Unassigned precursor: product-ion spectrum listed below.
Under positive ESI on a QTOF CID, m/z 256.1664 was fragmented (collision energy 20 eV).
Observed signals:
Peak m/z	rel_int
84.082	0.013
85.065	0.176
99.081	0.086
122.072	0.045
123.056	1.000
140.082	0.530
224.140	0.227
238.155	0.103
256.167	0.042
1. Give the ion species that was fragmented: [M+H]+
2. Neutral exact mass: 255.1583
3. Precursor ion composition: C12H22N3O3+
4. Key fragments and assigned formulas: 224.140 C11H18N3O2+; 140.082 C6H10N3O+; 123.056 C6H7N2O+
5. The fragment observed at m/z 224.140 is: C11H18N3O2+
6. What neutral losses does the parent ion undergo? CH4O (methanol) to 224.140
7. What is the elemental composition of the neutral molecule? C12H21N3O3
8. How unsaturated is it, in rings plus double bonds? 4
9. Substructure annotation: amide; alcohol; methoxy; pyrazole
10. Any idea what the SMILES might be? COCC(C)(CCO)NC(=O)c1n[nH]c(C)c1C
